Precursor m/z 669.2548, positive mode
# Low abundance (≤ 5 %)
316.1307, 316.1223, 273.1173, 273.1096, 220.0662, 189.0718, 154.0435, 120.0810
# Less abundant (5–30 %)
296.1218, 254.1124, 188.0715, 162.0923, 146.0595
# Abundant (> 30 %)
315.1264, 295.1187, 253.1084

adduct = [2M+H]+
formula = C16H16F2N4O2
fragments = 295.1187 C16H15N4O2+, 253.1084 C14H13N4O+, 146.0595 C9H8NO+
smiles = CC(=O)N1CCc2cc(C(=O)Nc3c(C(F)F)n[nH]c3C)ccc21
name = 1-acetyl-N-[3-(difluoromethyl)-5-methyl-1H-pyrazol-4-yl]-2,3-dihydro-1H-indole-5-carboxamide
instrument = Bruker timsTOF Pro 2
collision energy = 60 eV
ccs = 234.0
